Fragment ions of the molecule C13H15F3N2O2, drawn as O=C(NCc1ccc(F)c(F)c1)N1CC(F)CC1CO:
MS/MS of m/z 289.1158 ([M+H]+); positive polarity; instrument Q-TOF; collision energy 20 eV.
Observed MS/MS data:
m/e|rel_int|Ion
82.0656|3|C5H8N+
102.0717|21|C5H9FN+
120.0823|100|C5H11FNO+
127.0356|2|C7H5F2+
271.1054|3|C13H14F3N2O+
289.1166|27|C13H16F3N2O2+
Ion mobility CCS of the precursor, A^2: 164.3
